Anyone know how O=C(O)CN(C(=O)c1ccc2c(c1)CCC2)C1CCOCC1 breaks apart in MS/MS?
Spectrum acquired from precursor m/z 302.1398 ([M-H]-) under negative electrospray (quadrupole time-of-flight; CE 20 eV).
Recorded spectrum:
strong (>30%): 174.092 256.135 302.140
medium (5-30%): 117.071 210.129 258.150
weak (<5%): 145.066 159.081 172.113 173.085 173.097 228.140
Ion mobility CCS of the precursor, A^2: 180.7
